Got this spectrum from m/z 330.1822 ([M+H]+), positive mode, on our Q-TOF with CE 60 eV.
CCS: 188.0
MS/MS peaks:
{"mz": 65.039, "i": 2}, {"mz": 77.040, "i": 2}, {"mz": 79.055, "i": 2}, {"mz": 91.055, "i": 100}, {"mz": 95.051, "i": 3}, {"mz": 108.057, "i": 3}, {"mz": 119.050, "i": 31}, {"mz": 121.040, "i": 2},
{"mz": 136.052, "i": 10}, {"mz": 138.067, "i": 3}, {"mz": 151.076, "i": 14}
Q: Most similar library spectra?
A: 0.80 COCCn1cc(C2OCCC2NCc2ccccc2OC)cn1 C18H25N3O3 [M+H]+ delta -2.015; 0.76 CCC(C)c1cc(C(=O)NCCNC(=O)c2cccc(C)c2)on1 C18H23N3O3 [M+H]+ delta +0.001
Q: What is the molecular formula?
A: C18H23N3O3
Q: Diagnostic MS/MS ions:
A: 91.055 = benzyl/tropylium; 77.040 = phenyl
Q: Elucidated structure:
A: COc1cc(C(C)Nc2cc(C(N)=O)ccn2)ccc1OC(C)C
